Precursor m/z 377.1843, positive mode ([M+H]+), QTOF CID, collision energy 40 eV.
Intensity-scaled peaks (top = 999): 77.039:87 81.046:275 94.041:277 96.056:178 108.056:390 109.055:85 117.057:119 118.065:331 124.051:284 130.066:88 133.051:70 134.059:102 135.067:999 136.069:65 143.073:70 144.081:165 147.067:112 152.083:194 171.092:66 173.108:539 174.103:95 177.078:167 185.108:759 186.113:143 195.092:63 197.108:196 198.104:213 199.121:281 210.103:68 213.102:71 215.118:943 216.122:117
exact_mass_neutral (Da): 376.1760. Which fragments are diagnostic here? 77.039 = phenyl. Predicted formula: C19H20N8O. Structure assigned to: 3-(3,5-dimethyl-1-phenyl-1H-pyrazol-4-yl)-4-{[1,2,3,4]tetrazolo[1,5-a]pyrazin-8-yl}morpholine. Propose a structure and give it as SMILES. Cc1nn(-c2ccccc2)c(C)c1C1COCCN1c1nccn2nnnc12.
